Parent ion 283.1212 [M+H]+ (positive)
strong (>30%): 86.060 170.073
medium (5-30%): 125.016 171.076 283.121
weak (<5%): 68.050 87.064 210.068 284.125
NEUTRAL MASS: 282.1135
FORMULA: C14H19ClN2O2
FRAGMENTS: 170.073 C9H13ClN+, 125.016 C7H6Cl+, 86.060 C4H8NO+
SMILES: CCN(Cc1ccccc1Cl)C(=O)C1CC(O)CN1
INSTRUMENT: Bruker timsTOF Pro 2
COLLISION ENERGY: 20 eV
CCS: 163.1
